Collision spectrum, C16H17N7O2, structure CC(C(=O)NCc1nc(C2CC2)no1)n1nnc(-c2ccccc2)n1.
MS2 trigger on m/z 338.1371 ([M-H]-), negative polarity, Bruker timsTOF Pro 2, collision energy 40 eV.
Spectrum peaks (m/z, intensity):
#m/z (Th)	intensity
89.0400	23
97.0045	8
98.0130	4
117.0460	100
145.0517	44
Collision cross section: 190.0
